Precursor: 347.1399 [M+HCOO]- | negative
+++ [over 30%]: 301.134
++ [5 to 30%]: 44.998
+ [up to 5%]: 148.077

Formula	C20H18N2O
Fragments	301.134 C20H17N2O-
Smiles	O=C(CCc1ccccc1)NN=Cc1cccc2ccccc12
Name	N'-(1-naphthylmethylene)-3-phenylpropanohydrazide
Instrument	Orbitrap ID-X
Collision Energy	NCE 20%
